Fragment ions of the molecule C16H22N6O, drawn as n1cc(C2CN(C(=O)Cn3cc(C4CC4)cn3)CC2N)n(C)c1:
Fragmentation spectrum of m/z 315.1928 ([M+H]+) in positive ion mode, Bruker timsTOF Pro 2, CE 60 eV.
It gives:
80.0504:19 81.0457:13 82.0659:9 83.0613:9 92.0507:9 93.0583:13 94.0660:25 95.0613:25 107.0611:14 109.0772:100 121.0770:59 124.0886:13
Collision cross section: 173.2
